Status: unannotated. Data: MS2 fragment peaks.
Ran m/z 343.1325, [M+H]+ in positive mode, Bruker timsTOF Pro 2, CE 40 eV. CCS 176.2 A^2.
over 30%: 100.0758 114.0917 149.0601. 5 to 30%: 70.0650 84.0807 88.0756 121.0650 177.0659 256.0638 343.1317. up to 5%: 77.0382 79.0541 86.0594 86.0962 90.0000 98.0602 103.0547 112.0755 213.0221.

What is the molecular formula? C15H22N2O5S. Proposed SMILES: Cc1c(C)cc(C(=O)O)cc1S(=O)(=O)NCCN1CCOCC1. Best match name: 3,4-dimethyl-5-{[2-(morpholin-4-yl)ethyl]sulfamoyl}benzoic acid.
